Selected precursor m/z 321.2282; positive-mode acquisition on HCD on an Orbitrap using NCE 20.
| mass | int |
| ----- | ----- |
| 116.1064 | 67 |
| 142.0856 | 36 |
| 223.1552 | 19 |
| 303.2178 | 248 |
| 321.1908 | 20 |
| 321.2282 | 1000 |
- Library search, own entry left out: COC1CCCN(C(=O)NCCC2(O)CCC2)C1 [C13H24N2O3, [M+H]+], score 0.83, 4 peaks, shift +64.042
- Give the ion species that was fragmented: [M+H]+
- Suggest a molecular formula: C17H28N4O2
- Moieties: alcohol; piperidine; pyrimidine
- Predicted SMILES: CN(CC1(O)CCCC1)c1cc(N2CCCC(CO)C2)ncn1
